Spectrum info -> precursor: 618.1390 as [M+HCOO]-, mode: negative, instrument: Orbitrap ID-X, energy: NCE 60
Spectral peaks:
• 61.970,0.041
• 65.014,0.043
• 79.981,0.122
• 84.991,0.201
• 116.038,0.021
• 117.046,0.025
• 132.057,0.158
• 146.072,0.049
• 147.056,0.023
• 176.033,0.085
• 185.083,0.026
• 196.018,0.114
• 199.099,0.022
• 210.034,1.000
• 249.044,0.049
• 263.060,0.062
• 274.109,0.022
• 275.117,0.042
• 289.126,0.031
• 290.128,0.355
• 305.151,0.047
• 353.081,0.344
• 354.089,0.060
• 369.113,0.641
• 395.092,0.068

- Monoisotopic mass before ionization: 573.1406
- What's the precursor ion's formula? C26H23F3N7O6S-
- Give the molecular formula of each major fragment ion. 146.072 C8H8N3-, 132.057 C7H6N3-, 84.991 CF3O-, 79.981 H2NO2S-, 61.970 NOS-
- Annotate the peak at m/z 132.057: C7H6N3-
- To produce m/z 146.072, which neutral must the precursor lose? C18H15F3N4O6S
- From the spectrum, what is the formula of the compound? C25H22F3N7O4S
- Ring/double-bond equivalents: 17
- Can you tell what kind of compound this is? Amines
- Contained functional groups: aniline nitrogen; sulfonamide; urea; benzene ring; pyrimidine; trifluoromethyl
- Proposed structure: CN(c1ccc(NC(=O)Nc2ccc(OC(F)(F)F)cc2)cc1)c1ccnc(Nc2cccc(S(N)(=O)=O)c2)n1
